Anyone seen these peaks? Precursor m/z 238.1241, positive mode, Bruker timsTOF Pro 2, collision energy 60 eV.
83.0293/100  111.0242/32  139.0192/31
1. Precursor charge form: [M+H-H2O]+
2. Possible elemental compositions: C13H18FNO3 (+1.2 ppm), C8H22ClN5S (-4.1 ppm), C6H15F2N7O2 (+7.3 ppm); 15 CHNOPSFCl formulas within 10 ppm
3. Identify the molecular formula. C13H18FNO3
4. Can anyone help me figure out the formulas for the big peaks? 139.0192 C7H4FO2+, 111.0242 C6H4FO+, 83.0293 C5H4F+
5. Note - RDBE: 5
6. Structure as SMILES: CC(C)C(C)(O)CNC(=O)c1cc(F)ccc1O
